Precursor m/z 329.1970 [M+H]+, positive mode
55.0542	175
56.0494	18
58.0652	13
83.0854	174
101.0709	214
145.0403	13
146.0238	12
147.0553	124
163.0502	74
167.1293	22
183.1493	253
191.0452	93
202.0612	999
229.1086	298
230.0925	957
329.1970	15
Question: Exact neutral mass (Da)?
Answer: 328.1899
Question: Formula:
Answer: C18H24N4O2
Question: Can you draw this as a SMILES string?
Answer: O=C(NCCCNC1CCCCC1)c1nc(=O)c2ccccc2[nH]1
Question: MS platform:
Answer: Orbitrap ID-X
Question: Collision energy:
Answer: NCE 45
